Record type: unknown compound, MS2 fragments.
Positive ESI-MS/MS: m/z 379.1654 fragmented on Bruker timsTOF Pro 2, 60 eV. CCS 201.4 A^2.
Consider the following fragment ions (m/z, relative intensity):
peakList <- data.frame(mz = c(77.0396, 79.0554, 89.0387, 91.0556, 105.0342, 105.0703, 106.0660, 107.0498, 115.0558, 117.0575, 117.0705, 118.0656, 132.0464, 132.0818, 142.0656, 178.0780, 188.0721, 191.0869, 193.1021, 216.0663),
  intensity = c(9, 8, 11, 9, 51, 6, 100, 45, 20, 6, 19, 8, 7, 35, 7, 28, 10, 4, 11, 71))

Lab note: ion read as [M+H]+, so M = 379.1654 - 1.0073 = 378.1581 Da.
The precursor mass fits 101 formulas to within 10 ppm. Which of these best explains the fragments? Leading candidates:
C22H22N2O4 +0.4 ppm, 100%
C15H22N8O2S -1.4 ppm, 100%
C19H23FN2O5 -2.6 ppm, 99%
C16H23N6O3P +3.2 ppm, 100%
Parsimony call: C22H22N2O4 (+0.4 ppm, RDBE 13) beats C15H22N8O2S, which covers the fragments equally but needs more heteroatom kinds.
Sub-formulas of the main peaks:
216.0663 C12H10NO3+, loss of C10H13NO
188.0721 C11H10NO2+, loss of C11H13NO2
132.0818 C9H10N+, loss of C13H13NO4
117.0705 C9H9+, loss of C13H14N2O4
115.0558 C9H7+, loss of C13H16N2O4
107.0498 C7H7O+, loss of C15H16N2O3
106.0660 C7H8N+, loss of C15H15NO4
105.0342 C7H5O+, loss of C15H18N2O3; benzoyl
89.0387 C7H5+, loss of C15H18N2O4
Which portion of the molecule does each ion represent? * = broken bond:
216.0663 *C(=O)c1ccc(CN2C(=O)CCC2=O)cc1
188.0721 *c1ccc(CN2C(=O)CCC2=O)cc1
107.0498 *OC(*)c1ccccc1
The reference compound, O=C(c1ccc(CN2C(=O)CCC2=O)cc1)N1CCOC(c2ccccc2)C1, has the formula C22H22N2O4.
